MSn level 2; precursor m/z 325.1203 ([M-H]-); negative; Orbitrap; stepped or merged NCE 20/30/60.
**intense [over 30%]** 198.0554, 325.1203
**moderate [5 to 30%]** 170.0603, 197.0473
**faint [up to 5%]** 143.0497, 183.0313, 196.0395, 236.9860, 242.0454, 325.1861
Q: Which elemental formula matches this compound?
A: C18H18N2O4
Q: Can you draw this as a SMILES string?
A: c1(=O)oc2ccccc2c2c1cc(C(=O)NCC1CCCO1)n2C
Q: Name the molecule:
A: 1-METHYL-4-OXO-N-[(OXOLAN-2-YL)METHYL]-1H,4H-CHROMENO[4,3-B]PYRROLE-2-CARBOXAMIDE
